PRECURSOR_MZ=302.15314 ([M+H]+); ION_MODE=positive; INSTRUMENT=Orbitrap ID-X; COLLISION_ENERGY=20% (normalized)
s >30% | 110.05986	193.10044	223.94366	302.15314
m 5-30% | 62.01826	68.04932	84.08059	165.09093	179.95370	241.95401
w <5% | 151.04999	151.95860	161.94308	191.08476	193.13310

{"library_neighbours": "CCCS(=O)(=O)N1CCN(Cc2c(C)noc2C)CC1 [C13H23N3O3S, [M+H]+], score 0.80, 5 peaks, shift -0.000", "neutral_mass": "301.1460", "candidate_formulas": "C13H23N3O3S (-0.5 ppm), C12H25ClFNO4 (+0.8 ppm), C15H24ClNO3 (+4.6 ppm); 14 CHNOPSFCl formulas within 5 ppm", "formula": "C13H23N3O3S", "diagnostic_ions": "84.08059 = tetrahydropyridinium (piperidine type)", "rdbe": "4", "smiles": "Cc1noc(C)c1CN1CCCC(N(C)S(C)(=O)=O)C1"}
